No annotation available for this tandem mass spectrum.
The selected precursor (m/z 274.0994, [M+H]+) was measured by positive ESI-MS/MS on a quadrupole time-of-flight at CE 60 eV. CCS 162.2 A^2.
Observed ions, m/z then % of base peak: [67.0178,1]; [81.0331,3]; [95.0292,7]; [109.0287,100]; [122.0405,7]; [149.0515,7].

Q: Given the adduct [M+H]+, what is the neutral mass? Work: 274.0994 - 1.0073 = 273.0921 Da.
Of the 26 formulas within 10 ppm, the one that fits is C14H12FN3O2 (+2.8 ppm, RDBE 10).
Given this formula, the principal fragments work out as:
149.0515 C8H6FN2+, loss of C6H7NO2
109.0287 C6H5O2+, loss of C8H8FN3
Explained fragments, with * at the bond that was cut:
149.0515 *Cc1nc2cc(F)ccc2[nH]1
109.0287 *C(=O)c1ccoc1C
The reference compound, Cc1occc1C(=O)NCc1nc2cc(F)ccc2[nH]1, has the formula C14H12FN3O2.
